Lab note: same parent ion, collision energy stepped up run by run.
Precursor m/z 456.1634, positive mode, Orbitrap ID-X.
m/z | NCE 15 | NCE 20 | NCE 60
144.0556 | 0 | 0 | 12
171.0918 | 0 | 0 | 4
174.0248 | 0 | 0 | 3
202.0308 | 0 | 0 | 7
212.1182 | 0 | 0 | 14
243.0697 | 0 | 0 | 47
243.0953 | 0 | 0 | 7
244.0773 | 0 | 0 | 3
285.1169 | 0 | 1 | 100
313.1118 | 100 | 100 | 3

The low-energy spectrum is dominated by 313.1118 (C16H17N4OS+), the high-energy spectrum by 285.1169 (C15H17N4S+).
Q: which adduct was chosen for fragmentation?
[M+H]+
Annotated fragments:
313.1118 C16H17N4OS+; 285.1169 C15H17N4S+; 243.0697 C12H11N4S+
What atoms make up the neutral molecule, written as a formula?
C21H25N7OS2
Annotation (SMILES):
CCCc1nnc(NC(=O)C(CC)Sc2nnc3c4ccccc4n(CCC)c3n2)s1
Exam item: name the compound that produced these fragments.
N-(5-propyl-1,3,4-thiadiazol-2-yl)-2-[(5-propyl-5H-[1,2,4]triazino[5,6-b]indol-3-yl)sulfanyl]butanamide
